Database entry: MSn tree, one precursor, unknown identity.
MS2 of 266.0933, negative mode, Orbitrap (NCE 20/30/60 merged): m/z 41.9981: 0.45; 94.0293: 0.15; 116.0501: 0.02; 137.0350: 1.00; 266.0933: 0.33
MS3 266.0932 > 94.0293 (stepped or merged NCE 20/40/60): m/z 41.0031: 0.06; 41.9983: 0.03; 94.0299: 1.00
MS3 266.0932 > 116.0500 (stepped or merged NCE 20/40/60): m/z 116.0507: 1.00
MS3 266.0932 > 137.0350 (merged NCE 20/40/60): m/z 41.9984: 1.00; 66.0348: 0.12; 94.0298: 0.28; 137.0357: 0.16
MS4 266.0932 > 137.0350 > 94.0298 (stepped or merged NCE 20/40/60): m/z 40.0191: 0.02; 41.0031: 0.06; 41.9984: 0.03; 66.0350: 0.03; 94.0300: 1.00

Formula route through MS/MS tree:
C15H12N3O2- -(C10H8N2O)-> C5H4NO-
C15H12N3O2- -(C7H6N2O2)-> C8H6N-
C15H12N3O2- -(C9H7N)-> C6H5N2O2- -(CHNO)-> C5H4NO-
ADDUCT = [M-H]-
FORMULA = C15H13N3O2
SMILES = O=C(NCc1cc2ccccc2[nH]1)c1cc[nH]c(=O)c1
